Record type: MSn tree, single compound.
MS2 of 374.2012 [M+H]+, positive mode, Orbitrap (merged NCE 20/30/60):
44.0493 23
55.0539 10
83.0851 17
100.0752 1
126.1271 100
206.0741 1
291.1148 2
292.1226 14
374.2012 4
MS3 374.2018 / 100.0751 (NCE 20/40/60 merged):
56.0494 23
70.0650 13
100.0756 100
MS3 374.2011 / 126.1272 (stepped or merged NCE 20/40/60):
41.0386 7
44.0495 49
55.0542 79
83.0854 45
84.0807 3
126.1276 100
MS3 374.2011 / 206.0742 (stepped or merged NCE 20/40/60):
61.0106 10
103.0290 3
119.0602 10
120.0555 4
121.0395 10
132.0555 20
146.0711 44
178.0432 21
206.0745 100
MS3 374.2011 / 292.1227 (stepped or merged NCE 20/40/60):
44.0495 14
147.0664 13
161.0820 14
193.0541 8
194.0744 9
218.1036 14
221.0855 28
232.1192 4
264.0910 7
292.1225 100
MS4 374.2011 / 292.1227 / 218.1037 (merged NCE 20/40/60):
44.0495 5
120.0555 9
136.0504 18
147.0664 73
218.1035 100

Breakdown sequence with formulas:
C19H28N5OS+, minus C11H12N4OS gives C8H16N+
C19H28N5OS+, minus C6H10 gives C13H18N5OS+, minus C3H6S gives C10H12N5O+
Q: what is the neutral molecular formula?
C19H27N5OS
What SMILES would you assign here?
CN(Cc1nc(-c2ccc(N3CCSCC3)nc2)no1)C1CCCCC1
